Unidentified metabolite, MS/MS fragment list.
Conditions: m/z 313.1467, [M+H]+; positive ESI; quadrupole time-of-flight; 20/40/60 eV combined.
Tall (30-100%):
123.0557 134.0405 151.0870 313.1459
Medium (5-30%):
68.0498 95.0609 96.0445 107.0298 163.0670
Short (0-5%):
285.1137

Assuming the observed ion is [M+H]+, M is 313.1467 - 1.0073 = 312.1394 Da.
formula_candidates=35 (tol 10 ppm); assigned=C17H17FN4O; error=+2.5 ppm; rdbe=11
Going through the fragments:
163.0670 C9H8FN2+, loss of C8H10N2O
151.0870 C8H11N2O+, loss of C9H7FN2
134.0405 C8H5FN+, loss of C9H13N3O
123.0557 C6H7N2O+, loss of C11H11FN2
107.0298 C7H4F+, loss of C10H14N4O
95.0609 C5H7N2+, loss of C12H11FN2O
68.0498 C4H6N+, loss of C13H12FN3O
Result: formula C17H17FN4O, SMILES CCOc1ncnc2c1CN(Cc1ccc(C#N)cc1F)CC2
